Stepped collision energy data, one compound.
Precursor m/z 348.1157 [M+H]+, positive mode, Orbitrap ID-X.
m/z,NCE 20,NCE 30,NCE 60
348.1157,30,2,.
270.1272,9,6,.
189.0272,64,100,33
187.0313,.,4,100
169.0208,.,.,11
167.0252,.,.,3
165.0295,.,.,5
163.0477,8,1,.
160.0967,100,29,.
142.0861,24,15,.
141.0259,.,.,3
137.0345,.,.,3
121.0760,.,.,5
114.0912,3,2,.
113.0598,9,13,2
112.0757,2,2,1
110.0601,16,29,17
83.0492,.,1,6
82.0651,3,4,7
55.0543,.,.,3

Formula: C14H16F3N3O4
Smiles: COCC1(C(=O)O)CCN(C(=O)Nc2ccc(C(F)(F)F)nc2)C1
